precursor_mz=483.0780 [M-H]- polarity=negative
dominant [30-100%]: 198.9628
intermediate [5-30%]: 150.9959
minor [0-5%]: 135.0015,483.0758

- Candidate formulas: C20H19F3N4O3S2 (+0.4 ppm), C16H17ClN8O8 (-1.1 ppm), C17H23ClF6N2OS2 (+1.7 ppm), C17H12F4N8O5 (-2.9 ppm); 254 CHNOPSFCl formulas within 5 ppm
- Which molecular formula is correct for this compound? C20H19F3N4O3S2
- Best-matching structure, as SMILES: O=C(NCc1cccc(C(F)(F)F)c1)C1CCN(S(=O)(=O)c2cccc3nsnc23)CC1
- Instrument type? Orbitrap ID-X
- Energy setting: NCE 20%
